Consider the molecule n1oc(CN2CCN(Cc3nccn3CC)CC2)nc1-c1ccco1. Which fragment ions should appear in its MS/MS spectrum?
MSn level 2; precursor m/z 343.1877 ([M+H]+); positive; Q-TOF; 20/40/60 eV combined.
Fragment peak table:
>30%: m/z 109.0764 [C6H9N2+] 343.1883 [C17H23N6O2+]
5-30%: m/z 81.0447 [C4H5N2+] 98.0842 [C5H10N2+] 111.0922 [C6H11N2+] 207.1606 [C11H19N4+] 247.1192 [C12H15N4O2+]
<5%: m/z 82.0651 [C5H8N+] 83.0604 [C4H7N2+] 97.0764 [C5H9N2+] 121.0398 [C6H5N2O+] 219.1240 [C11H15N4O+]
CCS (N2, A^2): 180.9
